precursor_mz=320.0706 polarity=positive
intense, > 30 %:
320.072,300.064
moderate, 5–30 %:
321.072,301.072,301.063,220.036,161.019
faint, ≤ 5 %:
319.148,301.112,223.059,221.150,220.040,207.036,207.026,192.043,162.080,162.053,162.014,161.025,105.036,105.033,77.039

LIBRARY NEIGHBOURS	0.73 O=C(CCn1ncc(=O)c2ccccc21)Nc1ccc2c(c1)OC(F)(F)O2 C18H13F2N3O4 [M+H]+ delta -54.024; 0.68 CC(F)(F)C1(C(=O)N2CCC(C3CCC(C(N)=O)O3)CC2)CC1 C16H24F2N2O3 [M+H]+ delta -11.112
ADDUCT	[M+Na]+
FORMULA	C14H13F2NO4
PRECURSOR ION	C14H13F2NNaO4+
SMILES	C(F)(F)Oc1cccc(NC(=O)c2ccc(COC)o2)c1
NAME	N-[3-(difluoromethoxy)phenyl]-5-(methoxymethyl)furan-2-carboxamide
INSTRUMENT	Bruker timsTOF Pro 2
COLLISION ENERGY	20 eV
CCS	176.4
